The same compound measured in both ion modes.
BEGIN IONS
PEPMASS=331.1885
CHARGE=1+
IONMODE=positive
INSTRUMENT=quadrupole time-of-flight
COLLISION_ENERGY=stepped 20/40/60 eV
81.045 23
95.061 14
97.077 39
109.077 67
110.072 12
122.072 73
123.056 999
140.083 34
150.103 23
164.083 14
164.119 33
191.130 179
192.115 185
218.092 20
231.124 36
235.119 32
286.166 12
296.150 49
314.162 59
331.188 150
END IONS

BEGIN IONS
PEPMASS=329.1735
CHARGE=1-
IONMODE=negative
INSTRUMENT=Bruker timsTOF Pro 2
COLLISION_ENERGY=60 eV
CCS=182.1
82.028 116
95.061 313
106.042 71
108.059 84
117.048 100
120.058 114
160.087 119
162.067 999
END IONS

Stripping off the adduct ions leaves 330.1812 from 331.1885 as [M+H]+, 330.1808 from 329.1735 as [M-H]-.
Q: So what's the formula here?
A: C16H22N6O2
Q: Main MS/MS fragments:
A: from the [M+H]+ precursor, 192.115 C10H14N3O+; 191.130 C10H15N4+; 123.056 C6H7N2O+; 122.072 C6H8N3+; 109.077 C6H9N2+
Q: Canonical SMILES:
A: CCn1nccc1C1NC(=O)CCC1NC(=O)c1cc(C)nn1C
